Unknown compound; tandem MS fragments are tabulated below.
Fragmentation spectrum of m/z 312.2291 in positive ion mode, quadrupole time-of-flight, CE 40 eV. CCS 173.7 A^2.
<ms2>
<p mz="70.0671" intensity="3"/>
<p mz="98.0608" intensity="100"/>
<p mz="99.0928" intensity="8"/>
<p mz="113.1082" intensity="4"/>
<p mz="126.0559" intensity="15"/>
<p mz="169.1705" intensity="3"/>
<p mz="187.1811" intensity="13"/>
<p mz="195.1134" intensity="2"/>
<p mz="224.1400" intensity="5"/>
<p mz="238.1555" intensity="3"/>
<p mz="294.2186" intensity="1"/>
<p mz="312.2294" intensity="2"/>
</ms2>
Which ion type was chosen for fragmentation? [M+H]+. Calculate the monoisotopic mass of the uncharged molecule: 311.2209. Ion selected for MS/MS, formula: C16H30N3O3+. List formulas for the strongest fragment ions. 224.1400 C11H18N3O2+; 187.1811 C10H23N2O+; 169.1705 C10H21N2+; 126.0559 C6H8NO2+; 113.1082 C6H13N2+; 99.0928 C5H11N2+; 98.0608 C5H8NO+; 70.0671 C4H8N+. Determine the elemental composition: C16H29N3O3. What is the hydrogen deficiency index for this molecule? 4. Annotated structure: CC(C)(C)C(O)CN1CCN(C(=O)CN2CCCC2=O)CC1.
